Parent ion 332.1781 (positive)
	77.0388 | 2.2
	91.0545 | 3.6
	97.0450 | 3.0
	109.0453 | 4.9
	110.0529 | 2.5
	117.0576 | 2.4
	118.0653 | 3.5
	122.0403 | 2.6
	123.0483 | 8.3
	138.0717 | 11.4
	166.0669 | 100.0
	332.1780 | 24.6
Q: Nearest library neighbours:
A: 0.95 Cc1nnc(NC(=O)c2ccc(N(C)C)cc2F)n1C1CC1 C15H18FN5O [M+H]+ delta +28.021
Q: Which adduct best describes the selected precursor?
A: [M+H]+
Q: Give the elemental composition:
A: C18H22FN3O2
Q: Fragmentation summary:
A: 166.0669 C9H9FNO+; 138.0717 C8H9FN+; 123.0483 C7H6FN+; 109.0453 C7H6F+; 91.0545 C7H7+
Q: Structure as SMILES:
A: COc1c(C)cnc(CNC(=O)c2ccc(N(C)C)c(F)c2)c1C
Q: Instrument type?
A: Bruker timsTOF Pro 2
Q: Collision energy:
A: 20/40/60 eV combined
Q: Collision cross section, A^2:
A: 183.8
